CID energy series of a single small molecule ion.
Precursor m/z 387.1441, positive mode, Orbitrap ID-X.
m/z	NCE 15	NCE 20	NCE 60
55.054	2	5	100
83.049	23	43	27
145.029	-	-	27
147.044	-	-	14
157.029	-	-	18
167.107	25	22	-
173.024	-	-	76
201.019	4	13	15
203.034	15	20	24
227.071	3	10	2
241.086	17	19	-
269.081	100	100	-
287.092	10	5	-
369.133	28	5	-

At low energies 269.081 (C16H13O4+) dominates the spectrum; 55.054 (C4H7+) does so at high energies.
State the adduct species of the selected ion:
[M+H]+
What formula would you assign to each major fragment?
369.133 C21H21O6+; 269.081 C16H13O4+; 241.086 C15H13O3+; 227.071 C14H11O3+; 203.034 C11H7O4+; 201.019 C11H5O4+; 173.024 C10H5O3+; 167.107 C10H15O2+
Which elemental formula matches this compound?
C21H22O7
Give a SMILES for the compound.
CC=C(C)C(=O)OC(COc1c2occc2cc2ccc(=O)oc12)C(C)(C)O
Common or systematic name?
Tomasin
